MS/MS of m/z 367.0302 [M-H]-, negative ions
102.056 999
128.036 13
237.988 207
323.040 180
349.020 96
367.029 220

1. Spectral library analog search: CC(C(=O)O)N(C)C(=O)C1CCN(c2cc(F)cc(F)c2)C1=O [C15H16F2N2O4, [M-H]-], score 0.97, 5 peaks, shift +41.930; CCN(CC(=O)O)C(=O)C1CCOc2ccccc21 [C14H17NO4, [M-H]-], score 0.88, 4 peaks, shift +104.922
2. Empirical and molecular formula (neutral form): C15H17BrN2O4
3. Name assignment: 2-{1-[1-(3-bromophenyl)-2-oxopyrrolidin-3-yl]-N-methylformamido}propanoic acid
4. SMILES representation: CC(C(=O)O)N(C)C(=O)C1CCN(c2cccc(Br)c2)C1=O
5. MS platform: Bruker timsTOF Pro 2
6. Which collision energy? 20 eV
7. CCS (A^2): 193.8
